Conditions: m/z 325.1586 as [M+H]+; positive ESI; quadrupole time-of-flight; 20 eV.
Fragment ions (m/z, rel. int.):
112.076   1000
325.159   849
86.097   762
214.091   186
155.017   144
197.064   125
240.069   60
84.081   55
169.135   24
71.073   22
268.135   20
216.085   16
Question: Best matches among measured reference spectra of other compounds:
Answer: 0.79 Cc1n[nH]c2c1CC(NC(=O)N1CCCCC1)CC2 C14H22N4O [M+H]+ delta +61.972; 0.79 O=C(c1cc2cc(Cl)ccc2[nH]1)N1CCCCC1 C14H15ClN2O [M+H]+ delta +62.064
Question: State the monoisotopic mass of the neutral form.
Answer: 324.1508
Question: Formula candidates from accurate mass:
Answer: C16H21F5O (+0.2 ppm), C16H24N2O3S (+1.7 ppm), C19H20F4 (+3.7 ppm), C13H23ClF2N4O (-4.7 ppm), C12H24N2O8 (-6.0 ppm); 39 CHNOPSFCl formulas within 10 ppm
Question: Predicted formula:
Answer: C16H24N2O3S
Question: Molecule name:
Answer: 3-methyl-1-[1-(4-methylbenzenesulfonyl)propan-2-yl]-3-(2-methylprop-2-en-1-yl)urea
Question: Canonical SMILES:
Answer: C=C(C)CN(C)C(=O)NC(C)CS(=O)(=O)c1ccc(C)cc1
